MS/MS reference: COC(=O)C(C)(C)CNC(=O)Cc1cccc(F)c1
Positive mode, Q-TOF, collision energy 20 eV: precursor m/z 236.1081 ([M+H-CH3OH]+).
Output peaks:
BIG PEAKS (above 30% of base peak): 72.081 / 208.115
MID-SIZE PEAKS (5-30%): 109.043
Ion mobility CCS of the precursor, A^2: 160.7
